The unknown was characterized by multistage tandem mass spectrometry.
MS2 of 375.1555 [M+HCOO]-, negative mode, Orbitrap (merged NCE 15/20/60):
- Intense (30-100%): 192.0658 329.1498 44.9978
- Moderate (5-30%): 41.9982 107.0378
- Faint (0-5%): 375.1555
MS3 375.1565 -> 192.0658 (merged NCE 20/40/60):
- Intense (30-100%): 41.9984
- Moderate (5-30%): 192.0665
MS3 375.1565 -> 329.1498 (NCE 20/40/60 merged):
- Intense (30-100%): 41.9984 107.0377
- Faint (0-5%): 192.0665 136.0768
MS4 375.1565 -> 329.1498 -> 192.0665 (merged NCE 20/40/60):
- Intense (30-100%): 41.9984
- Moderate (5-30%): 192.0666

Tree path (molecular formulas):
C19H23N2O6- -(C9H13NO3)-> C10H10NO3-
C19H23N2O6- -(CH2O2)-> C18H21N2O4- -(C8H11NO)-> C10H10NO3-
formula	C18H22N2O4
smiles	OC1(CNC(=O)Nc2ccc(OCC)cc2)CCCc2occc21
